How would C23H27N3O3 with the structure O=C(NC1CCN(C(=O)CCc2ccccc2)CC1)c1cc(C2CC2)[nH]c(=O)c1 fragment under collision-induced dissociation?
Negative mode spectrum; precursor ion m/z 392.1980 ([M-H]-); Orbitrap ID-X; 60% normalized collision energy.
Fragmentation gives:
41.9981:24 66.0343:11 106.0657:21 132.0447:10 134.0606:100 148.0761:3 260.1402:3
